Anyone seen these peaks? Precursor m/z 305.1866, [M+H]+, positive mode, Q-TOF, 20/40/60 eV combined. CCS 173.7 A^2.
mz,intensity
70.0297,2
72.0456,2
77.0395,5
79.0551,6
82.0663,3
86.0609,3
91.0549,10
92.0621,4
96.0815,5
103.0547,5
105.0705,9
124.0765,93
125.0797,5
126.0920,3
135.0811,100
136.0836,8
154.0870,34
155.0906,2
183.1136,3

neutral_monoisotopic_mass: 304.1787. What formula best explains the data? C17H24N2O3. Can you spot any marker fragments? 91.0549 = benzyl/tropylium; 77.0395 = phenyl. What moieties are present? methoxy; urea; benzene ring; morpholine. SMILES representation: COc1ccc(CNC(=O)N2CCOCC2C2CC2)c(C)c1. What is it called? 3-cyclopropyl-N-[(4-methoxy-2-methylphenyl)methyl]morpholine-4-carboxamide.
